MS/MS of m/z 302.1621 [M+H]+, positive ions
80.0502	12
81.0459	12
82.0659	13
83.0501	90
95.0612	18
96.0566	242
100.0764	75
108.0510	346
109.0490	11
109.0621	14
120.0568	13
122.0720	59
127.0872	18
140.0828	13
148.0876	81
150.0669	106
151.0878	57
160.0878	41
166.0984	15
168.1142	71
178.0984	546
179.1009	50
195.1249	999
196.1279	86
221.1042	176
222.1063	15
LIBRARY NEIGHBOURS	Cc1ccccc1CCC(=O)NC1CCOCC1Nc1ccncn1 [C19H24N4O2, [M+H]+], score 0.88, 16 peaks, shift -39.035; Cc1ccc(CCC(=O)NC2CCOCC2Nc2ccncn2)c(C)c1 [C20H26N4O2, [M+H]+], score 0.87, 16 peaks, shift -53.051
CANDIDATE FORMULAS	C14H24ClN3O2 (-2.9 ppm), C15H19N5O2 (+3.2 ppm), C7H24ClN9S (-5.2 ppm); 22 CHNOPSFCl formulas within 10 ppm
FORMULA	C15H19N5O2
FRAGMENTS	221.1042 C10H13N4O2+; 195.1249 C9H15N4O+; 178.0984 C9H12N3O+; 150.0669 C7H8N3O+; 148.0876 C8H10N3+; 100.0764 C5H10NO+; 96.0566 C4H6N3+; 83.0501 C5H7O+
SMILES	Cc1cc[nH]c1C(=O)NC1CCOCC1Nc1ccncn1
INSTRUMENT	Bruker timsTOF Pro 2
COLLISION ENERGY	40 eV
CCS	174.8
